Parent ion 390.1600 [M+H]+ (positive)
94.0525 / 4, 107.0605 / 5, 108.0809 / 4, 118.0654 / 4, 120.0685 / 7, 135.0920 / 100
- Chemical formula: C18H23N5O3S
- Assigned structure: CN(Cc1cn2c(n1)CCCC2)S(=O)(=O)c1ccc2c(c1)n(C)c(=O)n2C
- Which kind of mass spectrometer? Bruker timsTOF Pro 2
- Which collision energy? 60 eV
- Collision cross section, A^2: 199.5
